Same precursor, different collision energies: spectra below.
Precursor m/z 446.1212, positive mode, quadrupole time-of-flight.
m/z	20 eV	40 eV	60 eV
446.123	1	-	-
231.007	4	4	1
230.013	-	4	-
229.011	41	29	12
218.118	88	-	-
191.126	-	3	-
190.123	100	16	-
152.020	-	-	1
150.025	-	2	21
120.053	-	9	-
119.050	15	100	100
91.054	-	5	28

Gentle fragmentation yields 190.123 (C12H16NO+) as the main ion, while stronger fragmentation makes 119.050 (C8H7O+) the main ion.
1. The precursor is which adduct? [M+H]+
2. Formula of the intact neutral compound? C21H23N3O4S2
3. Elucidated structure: CC(C)C(NC(=O)c1cccc(C)c1)C(=O)Nc1nc2ccc(S(C)(=O)=O)cc2s1
